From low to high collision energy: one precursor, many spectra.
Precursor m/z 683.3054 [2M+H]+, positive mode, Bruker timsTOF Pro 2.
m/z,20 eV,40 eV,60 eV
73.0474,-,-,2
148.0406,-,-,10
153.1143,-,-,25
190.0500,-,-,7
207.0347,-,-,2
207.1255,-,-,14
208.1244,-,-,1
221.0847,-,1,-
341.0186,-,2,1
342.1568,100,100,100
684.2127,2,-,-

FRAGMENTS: 342.1568 C17H20N5O3+, 207.1255 C10H15N4O+, 153.1143 C7H13N4+, 148.0406 C8H6NO2+
FORMULA: C17H19N5O3
SMILES: CCc1nnc2n1CCN(C(=O)CCn1c(=O)oc3ccccc31)C2
